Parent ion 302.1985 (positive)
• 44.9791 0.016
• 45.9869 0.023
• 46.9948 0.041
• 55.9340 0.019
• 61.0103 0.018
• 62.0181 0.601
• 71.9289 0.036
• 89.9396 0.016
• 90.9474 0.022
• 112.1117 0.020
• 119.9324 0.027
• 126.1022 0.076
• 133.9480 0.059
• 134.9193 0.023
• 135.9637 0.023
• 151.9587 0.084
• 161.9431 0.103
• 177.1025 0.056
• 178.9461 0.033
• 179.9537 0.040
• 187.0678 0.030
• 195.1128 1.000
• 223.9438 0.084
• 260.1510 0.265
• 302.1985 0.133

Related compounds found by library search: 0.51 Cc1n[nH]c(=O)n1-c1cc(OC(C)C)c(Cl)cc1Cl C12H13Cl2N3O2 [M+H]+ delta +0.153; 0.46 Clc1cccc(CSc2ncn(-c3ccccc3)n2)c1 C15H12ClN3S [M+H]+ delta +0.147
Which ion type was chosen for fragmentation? [M+H]+
Which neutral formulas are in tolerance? C13H24FN5O2 (-0.6 ppm), C8H25ClFN9 (+2.2 ppm), C16H23N5O (+3.2 ppm), C10H25F2N5O3 (-4.4 ppm), C16H31NS2 (+4.8 ppm); 7 CHNOPSFCl formulas within 5 ppm
Formula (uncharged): C16H23N5O
Formula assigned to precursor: C16H24N5O+
Which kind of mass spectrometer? Orbitrap ID-X
Energy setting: NCE 30%
